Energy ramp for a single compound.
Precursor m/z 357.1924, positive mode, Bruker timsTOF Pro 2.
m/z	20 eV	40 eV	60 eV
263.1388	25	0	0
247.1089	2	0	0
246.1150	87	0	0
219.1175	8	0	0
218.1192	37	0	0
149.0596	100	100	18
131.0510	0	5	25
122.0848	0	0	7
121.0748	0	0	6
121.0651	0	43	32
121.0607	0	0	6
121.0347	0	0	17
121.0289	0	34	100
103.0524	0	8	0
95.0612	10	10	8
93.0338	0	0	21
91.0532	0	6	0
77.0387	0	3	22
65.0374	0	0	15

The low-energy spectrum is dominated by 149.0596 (C9H9O2+), the high-energy spectrum by 121.0289 (C7H5O2+).
adduct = [M+H]+
fragments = 263.1388 C14H19N2O3+, 218.1192 C13H16NO2+, 149.0596 C9H9O2+, 131.0510 C9H7O+, 121.0651 C8H9O+, 121.0289 C7H5O2+, 95.0612 C5H7N2+, 93.0338 C6H5O+
formula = C19H24N4O3
smiles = CCOc1ccccc1C(=O)N1CCCC1C(=O)NC(C)c1cn[nH]c1
name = 1-(2-ethoxybenzoyl)-N-[1-(1H-pyrazol-4-yl)ethyl]pyrrolidine-2-carboxamide
